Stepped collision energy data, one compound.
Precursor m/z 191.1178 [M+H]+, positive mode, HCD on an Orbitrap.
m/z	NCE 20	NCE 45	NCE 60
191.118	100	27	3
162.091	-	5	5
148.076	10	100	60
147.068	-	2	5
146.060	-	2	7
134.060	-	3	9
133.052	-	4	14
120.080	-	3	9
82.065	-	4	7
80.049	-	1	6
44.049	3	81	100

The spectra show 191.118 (C11H15N2O+) as the strongest signal at low energy, with 44.049 (C2H6N+) taking its place at high energy.
1. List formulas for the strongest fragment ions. 148.076 C9H10NO+, 133.052 C8H7NO+, 44.049 C2H6N+
2. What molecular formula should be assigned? C11H14N2O
3. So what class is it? Lupin alkaloids / Cytisine and derivatives
4. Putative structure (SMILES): O=c1cccc2n1CC1CNCC2C1
5. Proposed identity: Cytisine
6. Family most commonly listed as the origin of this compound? Fabaceae
